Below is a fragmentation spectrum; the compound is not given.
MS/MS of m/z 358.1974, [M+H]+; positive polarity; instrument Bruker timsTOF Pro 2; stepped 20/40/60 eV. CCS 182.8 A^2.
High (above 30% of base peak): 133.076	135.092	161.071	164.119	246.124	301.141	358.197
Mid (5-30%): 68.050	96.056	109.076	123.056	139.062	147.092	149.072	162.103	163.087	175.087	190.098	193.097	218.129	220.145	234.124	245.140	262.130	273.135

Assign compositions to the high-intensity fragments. 301.141 C14H17N6O2+; 246.124 C13H16N3O2+; 164.119 C9H14N3+; 135.092 C8H11N2+; 133.076 C8H9N2+
If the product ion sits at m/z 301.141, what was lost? C3H7N
Which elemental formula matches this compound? C17H23N7O2
Proposed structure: Cc1c(C2C(C(=O)NCc3cnnn3C)CC(=O)N2C2CC2)cnn1C
